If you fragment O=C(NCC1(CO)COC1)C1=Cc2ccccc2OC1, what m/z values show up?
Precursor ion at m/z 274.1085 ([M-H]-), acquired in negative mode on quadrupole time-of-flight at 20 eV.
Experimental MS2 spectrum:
244.098=100
131.050=69
274.109=57
214.087=14
226.087=13
242.083=4
198.092=4
174.057=2
183.080=2
103.055=2
CCS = 166.4
